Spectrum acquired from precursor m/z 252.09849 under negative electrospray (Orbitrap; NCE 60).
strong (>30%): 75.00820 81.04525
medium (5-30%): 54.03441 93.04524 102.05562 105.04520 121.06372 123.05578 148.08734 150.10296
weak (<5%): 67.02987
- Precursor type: [M-H]-
- So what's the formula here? C11H15N3O4
- Deduced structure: CCN1C(=O)COC(C(=O)O)C1c1ccnn1C
